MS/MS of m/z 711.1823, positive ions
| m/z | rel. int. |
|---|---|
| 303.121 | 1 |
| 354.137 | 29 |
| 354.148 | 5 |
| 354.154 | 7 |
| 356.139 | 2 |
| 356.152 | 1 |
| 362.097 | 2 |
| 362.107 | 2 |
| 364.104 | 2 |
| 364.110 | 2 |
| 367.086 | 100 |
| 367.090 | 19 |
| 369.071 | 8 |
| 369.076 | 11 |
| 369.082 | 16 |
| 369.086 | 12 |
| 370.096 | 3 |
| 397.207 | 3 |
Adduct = [2M+Na]+
Formula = C15H21ClN2O3S
Instrument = Bruker timsTOF Pro 2
Collision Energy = 40 eV
Ccs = 248.9
